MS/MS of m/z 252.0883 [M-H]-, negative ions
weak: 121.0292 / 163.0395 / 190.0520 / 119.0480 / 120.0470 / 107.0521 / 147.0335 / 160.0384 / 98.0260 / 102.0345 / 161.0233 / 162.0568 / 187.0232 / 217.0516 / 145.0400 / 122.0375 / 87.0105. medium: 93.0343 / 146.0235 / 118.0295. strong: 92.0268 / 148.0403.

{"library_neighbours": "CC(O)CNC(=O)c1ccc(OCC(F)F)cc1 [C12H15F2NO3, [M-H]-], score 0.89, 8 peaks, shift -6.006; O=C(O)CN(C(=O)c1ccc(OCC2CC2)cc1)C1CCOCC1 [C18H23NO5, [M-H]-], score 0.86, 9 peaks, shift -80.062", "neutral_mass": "253.0950", "formula": "C12H15NO5", "rdbe": "6", "smiles": "COc1cccc(C(=O)NCC(C)(O)C(=O)O)c1", "instrument": "Bruker timsTOF Pro 2", "collision_energy": "60 eV", "ccs": "157.4"}
